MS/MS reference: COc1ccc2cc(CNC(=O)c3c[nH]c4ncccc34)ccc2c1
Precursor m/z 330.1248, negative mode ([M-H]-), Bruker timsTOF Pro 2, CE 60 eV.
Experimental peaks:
strong (>30%): 117.046 170.061
medium (5-30%): 115.029 116.038 142.040 168.045
CCS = 191.4
